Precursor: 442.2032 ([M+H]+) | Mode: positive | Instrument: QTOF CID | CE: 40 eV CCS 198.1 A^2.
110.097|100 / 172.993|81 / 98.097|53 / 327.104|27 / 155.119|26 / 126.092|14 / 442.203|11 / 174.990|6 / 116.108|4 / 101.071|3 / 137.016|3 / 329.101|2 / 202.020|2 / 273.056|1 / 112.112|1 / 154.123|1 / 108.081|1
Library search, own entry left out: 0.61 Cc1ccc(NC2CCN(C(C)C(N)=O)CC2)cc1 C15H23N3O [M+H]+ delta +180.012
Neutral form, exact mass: 441.1950
Which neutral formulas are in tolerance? C12H27F4N7O6 (+0.1 ppm), C22H33Cl2N3O2 (+2.1 ppm), C13H32ClF3N7O2P (-8.3 ppm), C26H26F3NO2 (+9.9 ppm); 138 CHNOPSFCl formulas within 10 ppm
Formula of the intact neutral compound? C22H33Cl2N3O2
Resolved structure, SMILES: CC(NC(=O)C(C)N1CCC(OCCN2CCCC2)CC1)c1ccc(Cl)cc1Cl
